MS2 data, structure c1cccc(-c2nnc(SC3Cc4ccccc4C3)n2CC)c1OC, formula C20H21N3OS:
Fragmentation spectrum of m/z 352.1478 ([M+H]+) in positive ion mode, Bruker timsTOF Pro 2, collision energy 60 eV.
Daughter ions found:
75.0013 7
91.0546 11
104.0496 6
107.0497 18
115.0548 17
117.0702 15
120.0449 35
133.0527 10
134.0589 32
193.0312 100
204.0599 9
208.0548 27
220.0548 19
236.0862 6
CCS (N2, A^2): 185.2
